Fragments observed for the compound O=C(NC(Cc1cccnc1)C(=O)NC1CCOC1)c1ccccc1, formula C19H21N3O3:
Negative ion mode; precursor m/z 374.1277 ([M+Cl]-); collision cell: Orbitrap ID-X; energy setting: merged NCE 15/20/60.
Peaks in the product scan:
41.9981 84 CNO-
104.0501 105 C7H6N-
120.0450 52 C7H6NO-
146.0603 23 C9H8NO-
187.0870 29 C11H11N2O-
217.0981 279 C12H13N2O2-
338.1509 999 C19H20N3O3-
374.1275 248
